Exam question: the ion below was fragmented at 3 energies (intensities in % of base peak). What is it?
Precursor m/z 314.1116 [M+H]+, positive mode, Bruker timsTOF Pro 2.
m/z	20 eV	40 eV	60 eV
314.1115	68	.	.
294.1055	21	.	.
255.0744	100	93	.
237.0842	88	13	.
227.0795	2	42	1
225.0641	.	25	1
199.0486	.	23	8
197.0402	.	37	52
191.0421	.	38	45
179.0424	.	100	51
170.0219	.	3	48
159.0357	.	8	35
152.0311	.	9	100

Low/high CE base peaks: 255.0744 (C12H10F3N2O+) / 152.0311 (C8H4F2N+).
Interpreted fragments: 294.1055 C14H14F2N3O2+; 255.0744 C12H10F3N2O+; 227.0795 C11H10F3N2+; 225.0641 C11H8F3N2+; 199.0486 C9H6F3N2+; 191.0421 C10H5F2N2+; 170.0219 C8H3F3N+; 159.0357 C9H4FN2+
Predicted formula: C14H14F3N3O2
Canonical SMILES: CNC(=O)C1CN(c2cc(C#N)ccc2C(F)(F)F)CCO1
